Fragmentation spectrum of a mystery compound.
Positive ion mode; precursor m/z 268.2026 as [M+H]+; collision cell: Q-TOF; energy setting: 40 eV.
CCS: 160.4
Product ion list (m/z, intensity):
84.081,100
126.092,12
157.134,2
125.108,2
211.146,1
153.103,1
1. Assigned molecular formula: C14H25N3O2
2. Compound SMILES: CCN1CCC1C(=O)N(C)C1CCCN(C(C)=O)C1
3. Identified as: N-(1-acetylpiperidin-3-yl)-1-ethyl-N-methylazetidine-2-carboxamide
